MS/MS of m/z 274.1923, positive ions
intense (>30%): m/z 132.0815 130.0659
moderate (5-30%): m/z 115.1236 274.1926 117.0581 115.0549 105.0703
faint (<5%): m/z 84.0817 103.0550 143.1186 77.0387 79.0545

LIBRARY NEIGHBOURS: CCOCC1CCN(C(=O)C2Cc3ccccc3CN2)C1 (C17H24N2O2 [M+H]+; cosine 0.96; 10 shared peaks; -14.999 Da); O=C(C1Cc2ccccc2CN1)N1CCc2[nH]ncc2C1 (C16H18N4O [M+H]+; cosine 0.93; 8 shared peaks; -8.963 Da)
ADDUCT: [M+H]+
FORMULA: C16H23N3O
FRAGMENTS: 132.0815 C9H10N+, 130.0659 C9H8N+, 117.0581 C8H7N+, 115.1236 C6H15N2+, 115.0549 C9H7+, 105.0703 C8H9+, 103.0550 C8H7+, 84.0817 C5H10N+
RDBE: 7
SMILES: CNCC1CCN(C(=O)C2Cc3ccccc3CN2)C1
INSTRUMENT: Bruker timsTOF Pro 2
COLLISION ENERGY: 20/40/60 eV combined
CCS: 167.3
